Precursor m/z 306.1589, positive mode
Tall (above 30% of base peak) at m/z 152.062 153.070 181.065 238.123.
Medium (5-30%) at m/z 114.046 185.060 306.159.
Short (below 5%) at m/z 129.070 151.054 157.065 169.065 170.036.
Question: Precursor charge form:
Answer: [M+H-H2O]+
Question: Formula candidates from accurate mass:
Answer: C9H19F2N9O2 (-2.4 ppm), C12H26N3O5P (+3.7 ppm), C19H21N3O2 (-3.7 ppm), C15H17N9 (+4.6 ppm); 15 CHNOPSFCl formulas within 5 ppm
Question: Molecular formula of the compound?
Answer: C19H21N3O2
Question: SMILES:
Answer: O=C(NC(C(=O)NN=Cc1ccccc1)C(C)C)c1ccccc1
Question: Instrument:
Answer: Orbitrap ID-X, MSn scans merged into one pseudo-MS2
Question: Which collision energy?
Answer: stepped or merged NCE 20/30/40/60
